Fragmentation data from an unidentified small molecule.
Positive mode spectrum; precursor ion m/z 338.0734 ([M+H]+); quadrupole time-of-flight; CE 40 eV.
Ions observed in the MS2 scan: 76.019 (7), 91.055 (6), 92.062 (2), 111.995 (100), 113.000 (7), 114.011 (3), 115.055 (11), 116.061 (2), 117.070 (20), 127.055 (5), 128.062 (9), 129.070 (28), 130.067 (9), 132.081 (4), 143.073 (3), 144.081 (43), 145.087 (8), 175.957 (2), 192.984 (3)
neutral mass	337.0652
precursor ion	C15H17ClN3O2S+
fragments	144.081 C10H10N+, 129.070 C10H9+, 128.062 C10H8+, 117.070 C9H9+, 115.055 C9H7+, 111.995 C5H3ClN+, 91.055 C7H7+, 76.019 C5H2N+
diagnostic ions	91.055 = benzyl/tropylium
formula	C15H16ClN3O2S
rdbe	9
groups	primary amine, sulfonamide, benzene ring, pyridine, pyrrolidine, aryl chloride
smiles	NC1CN(S(=O)(=O)c2cncc(Cl)c2)CC1c1ccccc1
name	(3S,4R)-1-[(5-chloropyridin-3-yl)sulfonyl]-4-phenylpyrrolidin-3-amine
